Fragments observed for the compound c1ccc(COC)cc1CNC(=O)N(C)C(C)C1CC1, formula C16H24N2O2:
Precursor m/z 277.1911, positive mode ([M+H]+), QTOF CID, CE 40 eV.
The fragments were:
strong (>30%): 105.0702
medium (5-30%): 77.0389 79.0545 100.1122 103.0546 120.0811
weak (<5%): 71.0729 91.0544 93.0700 146.0598 177.1026
CCS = 168.8
